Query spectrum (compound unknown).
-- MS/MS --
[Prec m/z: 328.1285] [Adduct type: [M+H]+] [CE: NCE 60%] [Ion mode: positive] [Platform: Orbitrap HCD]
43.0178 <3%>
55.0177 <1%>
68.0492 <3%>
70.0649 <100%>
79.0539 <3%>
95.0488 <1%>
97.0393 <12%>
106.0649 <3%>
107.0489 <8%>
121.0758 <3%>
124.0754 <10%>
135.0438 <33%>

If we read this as [M+H]+, the neutral should be 328.1285 - 1.0073 = 327.1212 Da.
Neutral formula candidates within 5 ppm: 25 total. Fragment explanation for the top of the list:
C12H18ClN7O2 +0.5 ppm, 100%
C11H18N7O3P +1.1 ppm, 100%
C17H17N3O4 -2.1 ppm, 100%
C10H14FN9O3 +2.6 ppm, 100%
Parsimony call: C17H17N3O4 (-2.1 ppm, RDBE 11) beats C12H18ClN7O2, which covers the fragments equally but needs more heteroatom kinds.
Annotated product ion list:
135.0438 C8H7O2+, loss of C9H11N3O2
124.0754 C7H10NO+, loss of C10H8N2O3
107.0489 C7H7O+, loss of C10H11N3O3
97.0393 C4H5N2O+, loss of C13H13NO3
70.0649 C4H8N+, loss of C13H10N2O4; pyrrolinium (proline/pyrrolidine immonium)
43.0178 C2H3O+, loss of C15H15N3O3
Spectrum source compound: O=C(C1COc2ccccc2O1)N1CCC(Oc2cccnn2)C1, C17H17N3O4.
